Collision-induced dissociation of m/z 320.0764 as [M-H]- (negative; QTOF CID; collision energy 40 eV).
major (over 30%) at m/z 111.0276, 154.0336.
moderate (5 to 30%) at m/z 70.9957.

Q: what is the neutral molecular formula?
C16H16FNO3S
SMILES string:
c1cc(C(CNC(=O)c2sc(C)cc2C)C(=O)O)ccc1F
Can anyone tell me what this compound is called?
3-[(3,5-dimethylthiophen-2-yl)formamido]-2-(4-fluorophenyl)propanoic acid
